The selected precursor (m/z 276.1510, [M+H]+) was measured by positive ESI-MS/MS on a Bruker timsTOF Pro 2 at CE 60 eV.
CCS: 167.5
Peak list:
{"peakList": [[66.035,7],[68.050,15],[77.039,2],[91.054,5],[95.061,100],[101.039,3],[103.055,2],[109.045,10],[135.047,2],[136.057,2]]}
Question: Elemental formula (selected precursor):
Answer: C15H19FN3O+
Question: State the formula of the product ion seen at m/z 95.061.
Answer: C5H7N2+
Question: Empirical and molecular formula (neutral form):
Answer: C15H18FN3O
Question: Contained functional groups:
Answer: tertiary amine, benzene ring, morpholine, pyrazole, aryl fluoride
Question: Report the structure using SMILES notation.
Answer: Cc1n[nH]cc1CN1CCOC(c2cccc(F)c2)C1
